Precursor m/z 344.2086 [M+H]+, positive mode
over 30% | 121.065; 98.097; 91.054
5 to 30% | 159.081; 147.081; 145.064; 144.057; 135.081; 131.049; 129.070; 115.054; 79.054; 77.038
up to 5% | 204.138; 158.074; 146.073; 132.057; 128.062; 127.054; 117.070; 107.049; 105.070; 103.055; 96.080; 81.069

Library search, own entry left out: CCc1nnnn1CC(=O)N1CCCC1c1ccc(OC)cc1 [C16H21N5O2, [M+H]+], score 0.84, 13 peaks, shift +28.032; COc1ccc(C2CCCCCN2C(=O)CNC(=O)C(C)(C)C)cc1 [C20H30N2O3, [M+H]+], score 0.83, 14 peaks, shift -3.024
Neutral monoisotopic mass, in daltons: 343.2008
Candidate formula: C18H25N5O2
Canonical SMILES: CCc1nnnn1CC(=O)N1CCCCCC1c1ccc(OC)cc1
Compound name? 2-(5-ethyl-1H-1,2,3,4-tetrazol-1-yl)-1-[2-(4-methoxyphenyl)azepan-1-yl]ethan-1-one
Instrument: Bruker timsTOF Pro 2
Which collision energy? 60 eV
CCS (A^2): 190.2
